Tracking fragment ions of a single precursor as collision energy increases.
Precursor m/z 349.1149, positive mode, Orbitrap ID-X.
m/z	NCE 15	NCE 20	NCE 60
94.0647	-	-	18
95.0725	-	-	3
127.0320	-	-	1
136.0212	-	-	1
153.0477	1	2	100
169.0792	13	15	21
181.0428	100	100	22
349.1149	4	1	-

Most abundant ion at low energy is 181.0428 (C8H9N2OS+); at high energy it is 153.0477 (C7H9N2S+).
{"adduct": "[M+H]+", "fragments": "181.0428 C8H9N2OS+; 169.0792 C8H13N2S+; 153.0477 C7H9N2S+", "formula": "C16H20N4OS2", "name": "2-[(4,6-dimethyl-2-pyrimidinyl)sulfanyl]-N-(6-methyl-4,5,6,7-tetrahydro-1,3-benzothiazol-2-yl)acetamide", "smiles": "Cc1cc(C)nc(SCC(=O)Nc2nc3c(s2)CC(C)CC3)n1"}
